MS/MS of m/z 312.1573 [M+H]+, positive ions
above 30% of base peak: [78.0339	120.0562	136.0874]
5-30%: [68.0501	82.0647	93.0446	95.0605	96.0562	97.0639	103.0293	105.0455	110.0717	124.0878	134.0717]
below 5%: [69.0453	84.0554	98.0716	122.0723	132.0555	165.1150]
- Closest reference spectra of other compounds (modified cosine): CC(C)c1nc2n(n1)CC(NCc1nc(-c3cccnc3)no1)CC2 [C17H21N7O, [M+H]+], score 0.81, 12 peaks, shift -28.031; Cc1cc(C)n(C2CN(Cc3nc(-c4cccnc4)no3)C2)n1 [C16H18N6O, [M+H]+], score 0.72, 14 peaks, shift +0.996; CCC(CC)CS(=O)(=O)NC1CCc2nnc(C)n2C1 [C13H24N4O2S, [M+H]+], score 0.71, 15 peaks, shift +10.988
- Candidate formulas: C15H17N7O (+1.8 ppm), C17H23F2NS (-6.1 ppm), C12H21N7OS (-9.0 ppm); 31 CHNOPSFCl formulas within 10 ppm
- Based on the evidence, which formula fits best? C15H17N7O
- Which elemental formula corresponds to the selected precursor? C15H18N7O+
- Which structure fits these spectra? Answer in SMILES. Cc1nc2n(n1)CC(NCc1nc(-c3cccnc3)no1)CC2
- MS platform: Bruker timsTOF Pro 2
- Collision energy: 60 eV
- CCS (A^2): 169.5
